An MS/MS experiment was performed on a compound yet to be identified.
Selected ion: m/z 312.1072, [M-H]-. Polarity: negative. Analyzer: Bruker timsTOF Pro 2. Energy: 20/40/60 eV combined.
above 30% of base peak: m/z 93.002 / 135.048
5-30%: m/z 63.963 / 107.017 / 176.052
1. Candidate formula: C15H20FNO3S
2. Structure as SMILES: CC(C)S(=O)(=O)C(C)C(=O)NC1CC1c1cccc(F)c1
